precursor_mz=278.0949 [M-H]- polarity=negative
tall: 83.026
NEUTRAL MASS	279.1019
CANDIDATE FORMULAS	C13H14FN3O3 (+0.9 ppm), C15H18ClNO2 (-1.5 ppm), C8H15ClFN7O (+4.0 ppm), C11H11F2N7 (-8.0 ppm), C11H14ClN7 (+8.1 ppm); 26 CHNOPSFCl formulas within 10 ppm
FORMULA	C13H14FN3O3
PRECURSOR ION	C13H13FN3O3-
SMILES	CCC(NC(=O)c1c(O)cccc1F)c1noc(C)n1
INSTRUMENT	Bruker timsTOF Pro 2
COLLISION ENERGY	20 eV
CCS	166.2
